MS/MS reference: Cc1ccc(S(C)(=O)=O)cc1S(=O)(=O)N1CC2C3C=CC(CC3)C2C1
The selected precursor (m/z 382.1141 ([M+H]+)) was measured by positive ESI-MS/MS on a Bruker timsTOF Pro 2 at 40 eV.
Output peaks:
dominant, > 30 %:
169.0326 [C8H9O2S+] / 107.0503 / 197.0387 / 106.0668
intermediate, 5–30 %:
382.1156 [C18H24NO4S2+] / 121.1020 [C9H13+] / 93.0709 [C7H9+] / 148.1130 [C10H14N+] / 149.1204 [C10H15N+] / 232.9945 [C8H9O4S2+] / 79.0552 [C6H7+] / 187.0430 / 91.0549 [C7H7+] / 80.0513 / 120.0825 / 300.0372 [C12H14NO4S2+]
Collision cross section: 183.8
